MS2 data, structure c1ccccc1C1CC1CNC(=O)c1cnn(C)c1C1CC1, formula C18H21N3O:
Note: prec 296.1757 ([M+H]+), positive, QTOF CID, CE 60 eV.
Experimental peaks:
peak_mz	207.115	128.062	105.045	91.055	79.042
rel. int.	6	43	37	100	26
CCS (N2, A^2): 176.1
